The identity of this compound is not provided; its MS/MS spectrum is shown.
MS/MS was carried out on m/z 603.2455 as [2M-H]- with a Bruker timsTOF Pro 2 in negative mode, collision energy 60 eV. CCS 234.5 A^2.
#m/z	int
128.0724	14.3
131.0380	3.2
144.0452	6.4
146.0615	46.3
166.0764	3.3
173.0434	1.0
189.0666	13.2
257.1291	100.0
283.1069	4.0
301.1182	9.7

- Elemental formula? C16H18N2O4
- Top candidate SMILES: O=C(O)CC1CCCN1C(=O)CN1Cc2ccccc2C1=O
